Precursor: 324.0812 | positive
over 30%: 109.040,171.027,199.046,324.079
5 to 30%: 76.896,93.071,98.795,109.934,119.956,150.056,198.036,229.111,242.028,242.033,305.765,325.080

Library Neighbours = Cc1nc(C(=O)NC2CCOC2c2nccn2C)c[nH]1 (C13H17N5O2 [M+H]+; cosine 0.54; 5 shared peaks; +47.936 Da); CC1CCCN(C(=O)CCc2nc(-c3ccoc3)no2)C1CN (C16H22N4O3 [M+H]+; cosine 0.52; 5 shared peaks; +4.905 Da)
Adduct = [M+H-NH3]+
Neutral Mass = 340.0994
Formula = C17H16N4O2S
Groups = amide, benzene ring, thiophene, pyrazole
Smiles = Cc1sc(NC(=O)c2ccnn2C)c(C(N)=O)c1-c1ccccc1
Instrument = Bruker timsTOF Pro 2
Collision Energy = 40 eV
